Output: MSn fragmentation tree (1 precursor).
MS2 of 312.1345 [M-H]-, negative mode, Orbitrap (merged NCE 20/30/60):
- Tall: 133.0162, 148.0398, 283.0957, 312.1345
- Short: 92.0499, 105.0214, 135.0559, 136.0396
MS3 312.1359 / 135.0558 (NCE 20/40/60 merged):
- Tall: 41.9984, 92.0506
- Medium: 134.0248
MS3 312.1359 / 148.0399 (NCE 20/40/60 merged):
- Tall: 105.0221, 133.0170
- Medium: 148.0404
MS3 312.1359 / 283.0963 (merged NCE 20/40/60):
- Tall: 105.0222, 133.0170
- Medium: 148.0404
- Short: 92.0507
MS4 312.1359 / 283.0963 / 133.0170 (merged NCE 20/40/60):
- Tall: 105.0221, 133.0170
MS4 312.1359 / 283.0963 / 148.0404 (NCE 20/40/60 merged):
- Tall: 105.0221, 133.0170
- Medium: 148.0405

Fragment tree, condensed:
C17H18N3O3-, minus C10H11NO2 gives C7H7N2O-
C17H18N3O3-, minus C9H12N2O gives C8H6NO2-
C17H18N3O3-, minus C2H5 gives C15H13N3O3-, minus C7H7N2O gives C8H6NO2-
formula: C17H19N3O3
smiles: CCOc1ccc(C=NNC(=O)c2ccc(C)nc2)cc1OC
